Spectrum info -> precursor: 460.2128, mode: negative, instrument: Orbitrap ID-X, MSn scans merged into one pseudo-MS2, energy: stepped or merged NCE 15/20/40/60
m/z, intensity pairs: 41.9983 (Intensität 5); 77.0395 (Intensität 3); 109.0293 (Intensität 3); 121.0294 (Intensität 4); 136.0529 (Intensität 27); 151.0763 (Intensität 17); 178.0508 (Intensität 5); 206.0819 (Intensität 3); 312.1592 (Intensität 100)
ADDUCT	[M-H]-
NEUTRAL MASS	461.2202
FORMULA	C28H31NO5
FRAGMENTS	312.1592 C19H22NO3-; 151.0763 C9H11O2-; 136.0529 C8H8O2-; 77.0395 C6H5-; 41.9983 CNO-
SMILES	c1c(C(=O)N(CCCc2ccccc2)Cc2ccc(CC(=O)O)cc2)cc(OC)c(C)c1OC
